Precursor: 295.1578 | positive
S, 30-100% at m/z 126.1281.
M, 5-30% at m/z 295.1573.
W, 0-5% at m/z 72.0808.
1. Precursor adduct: [M+H]+
2. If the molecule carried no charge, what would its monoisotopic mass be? 294.1499
3. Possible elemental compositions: C13H24ClFN2O2 (-1.7 ppm), C16H23ClN2O (+2.2 ppm), C14H28ClO2P (-3.5 ppm), C14H19FN4O2 (+4.5 ppm), C17H18N4O (+8.4 ppm); 22 CHNOPSFCl formulas within 10 ppm
4. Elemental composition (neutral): C16H23ClN2O
5. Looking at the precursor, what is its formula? C16H24ClN2O+
6. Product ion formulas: 126.1281 C8H16N+; 72.0808 C4H10N+
7. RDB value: 6
8. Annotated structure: CC(C(=O)NCc1ccc(Cl)cc1)N1CCCCCC1
9. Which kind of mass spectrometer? Bruker timsTOF Pro 2
10. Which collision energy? stepped 20/40/60 eV
11. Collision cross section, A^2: 174.5
